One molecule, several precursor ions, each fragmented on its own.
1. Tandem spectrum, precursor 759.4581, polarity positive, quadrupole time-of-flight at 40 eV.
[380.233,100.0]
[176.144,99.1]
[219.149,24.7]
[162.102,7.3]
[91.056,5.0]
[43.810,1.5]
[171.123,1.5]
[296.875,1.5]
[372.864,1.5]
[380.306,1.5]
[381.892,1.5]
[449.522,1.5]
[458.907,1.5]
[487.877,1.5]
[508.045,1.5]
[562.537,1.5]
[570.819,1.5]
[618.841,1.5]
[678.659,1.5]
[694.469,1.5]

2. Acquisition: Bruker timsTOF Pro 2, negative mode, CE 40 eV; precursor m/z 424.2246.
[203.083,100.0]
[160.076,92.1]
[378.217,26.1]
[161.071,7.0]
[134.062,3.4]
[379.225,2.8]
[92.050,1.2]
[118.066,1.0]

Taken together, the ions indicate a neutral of 379.2254 from 759.4581 as [2M+H]+; 379.2264 from 424.2246 as [M+HCOO]-.
formula: C23H29N3O2
fragments: from the [2M+H]+ precursor, 380.233 C23H30N3O2+, 219.149 C13H19N2O+, 176.144 C12H18N+, 162.102 C9H12N3+, 91.056 C7H7+
smiles: c1ccc(NC(C)=O)cc1C(C)NC(=O)N1CCC(Cc2ccccc2)CC1
